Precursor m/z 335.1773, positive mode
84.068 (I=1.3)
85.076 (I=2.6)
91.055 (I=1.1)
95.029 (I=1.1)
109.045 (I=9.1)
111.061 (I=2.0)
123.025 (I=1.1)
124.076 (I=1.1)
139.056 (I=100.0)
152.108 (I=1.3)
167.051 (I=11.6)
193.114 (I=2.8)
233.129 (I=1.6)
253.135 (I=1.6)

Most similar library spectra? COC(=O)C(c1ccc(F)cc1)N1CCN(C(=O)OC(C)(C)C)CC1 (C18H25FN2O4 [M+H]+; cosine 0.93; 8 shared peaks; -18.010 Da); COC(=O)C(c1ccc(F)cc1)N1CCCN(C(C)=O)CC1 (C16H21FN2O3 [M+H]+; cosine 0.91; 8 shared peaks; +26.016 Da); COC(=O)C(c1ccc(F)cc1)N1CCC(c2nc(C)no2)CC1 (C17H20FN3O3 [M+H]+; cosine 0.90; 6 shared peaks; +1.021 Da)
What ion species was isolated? [M+H]+
Candidate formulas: C18H23FN2O3 (+2.3 ppm), C16H25F3N2S (+2.9 ppm), C13H24ClFN6O (+4.8 ppm); 40 CHNOPSFCl formulas within 10 ppm
Deduce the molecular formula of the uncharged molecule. C18H23FN2O3
Give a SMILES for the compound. C1(C(=O)N2CCN(C(C(=O)OC)c3ccc(F)cc3)CC2)CCC1
Which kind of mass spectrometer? Bruker timsTOF Pro 2
Energy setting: 40 eV
CCS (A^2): 182.8
